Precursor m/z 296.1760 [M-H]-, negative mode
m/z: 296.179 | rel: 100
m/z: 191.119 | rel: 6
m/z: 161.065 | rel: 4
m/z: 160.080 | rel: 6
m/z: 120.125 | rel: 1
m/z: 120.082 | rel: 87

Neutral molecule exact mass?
297.1841
Possible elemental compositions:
C13H23F4N3 (+1.6 ppm), C18H23N3O (-2.8 ppm), C15H24FN3O2 (-6.7 ppm); 13 CHNOPSFCl formulas within 10 ppm
Give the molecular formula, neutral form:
C18H23N3O
Main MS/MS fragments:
160.080 C10H10NO-, 120.082 C8H10N-
Which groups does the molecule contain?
amide, tertiary amine, benzene ring, pyridine
Structure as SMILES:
CCc1cccc(NC(=O)CN(C)C(C)c2cccnc2)c1
MS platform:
Bruker timsTOF Pro 2
Energy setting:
20/40/60 eV combined
Collision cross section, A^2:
180.6
